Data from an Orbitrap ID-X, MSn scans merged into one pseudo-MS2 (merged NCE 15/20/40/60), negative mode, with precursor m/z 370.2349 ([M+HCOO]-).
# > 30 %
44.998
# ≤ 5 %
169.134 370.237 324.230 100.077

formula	C17H31N3O3
fragments	169.134 C9H17N2O-
smiles	CC1(C)CC(NC(=O)N2CCN(C(=O)C(C)(C)C)CC2)CCO1
